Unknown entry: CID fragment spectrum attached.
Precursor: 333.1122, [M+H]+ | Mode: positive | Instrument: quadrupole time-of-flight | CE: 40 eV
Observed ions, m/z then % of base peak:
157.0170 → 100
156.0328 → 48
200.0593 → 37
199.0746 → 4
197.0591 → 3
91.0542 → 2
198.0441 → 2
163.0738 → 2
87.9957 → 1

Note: [M+H]+ assumed; M = 333.1122 - 1.0073 = 332.1049 Da.
formula_candidates=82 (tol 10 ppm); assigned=C16H17ClN4O2; error=+2.8 ppm; rdbe=10
Main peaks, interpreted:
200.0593 C8H11ClN3O+, loss of C8H7NO
199.0746 C8H12ClN4+, loss of C8H6O2
157.0170 C6H6ClN2O+, loss of C10H12N2O
156.0328 C6H7ClN3+, loss of C10H11NO2
Observed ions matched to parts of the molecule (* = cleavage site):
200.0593 *CCN(*)C(=O)c1nn(C)c(C)c1Cl
157.0170 *C(=O)c1nn(C)c(C)c1Cl
Annotation: Cc1c(Cl)c(C(=O)N2CCNC(=O)C2c2ccccc2)nn1C, C16H17ClN4O2
